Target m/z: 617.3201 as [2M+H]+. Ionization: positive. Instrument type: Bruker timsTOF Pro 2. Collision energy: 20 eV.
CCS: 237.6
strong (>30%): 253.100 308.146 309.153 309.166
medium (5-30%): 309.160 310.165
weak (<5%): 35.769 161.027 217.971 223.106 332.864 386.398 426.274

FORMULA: C16H24N2O2S
FRAGMENTS: 253.100 C12H17N2O2S+
RDBE: 6
GROUPS: amide, secondary amine, thioether, benzene ring, morpholine
SMILES: CC(C)(C)SCc1cccc(NC(=O)C2COCCN2)c1
NAME: N-{3-[(tert-butylsulfanyl)methyl]phenyl}morpholine-3-carboxamide
